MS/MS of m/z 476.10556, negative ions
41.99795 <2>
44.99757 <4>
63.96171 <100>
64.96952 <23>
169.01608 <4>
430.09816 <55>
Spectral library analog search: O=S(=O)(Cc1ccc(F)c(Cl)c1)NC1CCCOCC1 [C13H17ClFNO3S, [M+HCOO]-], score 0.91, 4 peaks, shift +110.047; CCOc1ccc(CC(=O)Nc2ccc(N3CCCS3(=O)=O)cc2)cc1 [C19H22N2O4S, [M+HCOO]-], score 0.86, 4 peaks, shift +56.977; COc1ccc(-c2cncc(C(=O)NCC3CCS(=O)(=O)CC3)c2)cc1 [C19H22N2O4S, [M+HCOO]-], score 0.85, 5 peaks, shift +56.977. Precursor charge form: [M+HCOO]-. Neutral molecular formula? C21H22ClN3O3S. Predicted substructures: amide; aniline nitrogen; sulfonamide; benzene ring; indole; aryl chloride. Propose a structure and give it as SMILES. O=C(NCCc1c[nH]c2ccccc12)c1ccc(Cl)c(N2CCCCS2(=O)=O)c1. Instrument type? Orbitrap ID-X. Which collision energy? NCE 15/20/60 merged.
